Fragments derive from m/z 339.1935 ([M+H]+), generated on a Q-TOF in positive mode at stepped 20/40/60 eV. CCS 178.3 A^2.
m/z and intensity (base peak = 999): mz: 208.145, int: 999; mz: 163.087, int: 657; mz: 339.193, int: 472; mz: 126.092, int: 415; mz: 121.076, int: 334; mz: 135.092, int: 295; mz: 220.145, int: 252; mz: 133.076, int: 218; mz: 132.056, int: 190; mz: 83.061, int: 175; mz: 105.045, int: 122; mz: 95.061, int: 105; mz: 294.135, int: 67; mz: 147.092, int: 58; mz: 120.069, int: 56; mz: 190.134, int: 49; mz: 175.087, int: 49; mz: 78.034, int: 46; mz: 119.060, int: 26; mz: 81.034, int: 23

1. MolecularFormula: C18H22N6O
2. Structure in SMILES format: CCN1C(=O)CCC(CNc2cccnc2C#N)C1c1nccn1C
